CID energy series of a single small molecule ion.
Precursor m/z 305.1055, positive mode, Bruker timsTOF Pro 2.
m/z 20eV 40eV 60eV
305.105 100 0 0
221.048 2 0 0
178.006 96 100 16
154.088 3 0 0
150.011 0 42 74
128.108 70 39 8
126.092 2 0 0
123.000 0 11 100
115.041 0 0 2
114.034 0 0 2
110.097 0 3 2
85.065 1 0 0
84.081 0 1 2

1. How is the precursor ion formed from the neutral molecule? [M+H]+
2. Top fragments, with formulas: 178.006 C9H5ClNO+; 150.011 C8H5ClN+; 128.108 C7H14NO+
3. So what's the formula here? C16H17ClN2O2
4. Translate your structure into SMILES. O=C(c1[nH]c2ccccc2c1Cl)N1CCOC2CCCC21
